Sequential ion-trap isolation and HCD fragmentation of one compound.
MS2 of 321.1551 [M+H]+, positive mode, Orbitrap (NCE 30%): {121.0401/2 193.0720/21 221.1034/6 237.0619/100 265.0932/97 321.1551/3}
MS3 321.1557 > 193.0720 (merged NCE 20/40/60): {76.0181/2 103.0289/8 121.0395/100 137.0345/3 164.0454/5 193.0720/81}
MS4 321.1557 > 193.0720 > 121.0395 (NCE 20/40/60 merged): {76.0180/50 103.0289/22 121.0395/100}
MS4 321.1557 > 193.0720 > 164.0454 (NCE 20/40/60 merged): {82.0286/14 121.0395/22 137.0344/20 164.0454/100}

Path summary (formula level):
C15H21N4O4+ -(C7H12O2)-> C8H9N4O2+ -(CH3N)-> C7H6N3O2+
State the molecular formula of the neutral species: C15H20N4O4
2D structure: CCOc1ccc(-c2noc(CNC(=O)OC(C)(C)C)n2)cn1
